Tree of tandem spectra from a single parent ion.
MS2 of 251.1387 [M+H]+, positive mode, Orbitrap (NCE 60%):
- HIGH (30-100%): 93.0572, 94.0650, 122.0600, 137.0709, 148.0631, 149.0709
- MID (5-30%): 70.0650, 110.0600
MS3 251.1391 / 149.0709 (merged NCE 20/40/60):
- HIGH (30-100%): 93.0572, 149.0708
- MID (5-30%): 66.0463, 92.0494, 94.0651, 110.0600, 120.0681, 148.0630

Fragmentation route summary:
C13H19N2O3+, minus C5H10O2 gives C8H9N2O+
Question: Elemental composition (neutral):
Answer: C13H18N2O3
Question: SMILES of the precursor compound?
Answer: Cc1cncc(C(=O)NC(CC(C)C)C(=O)O)c1
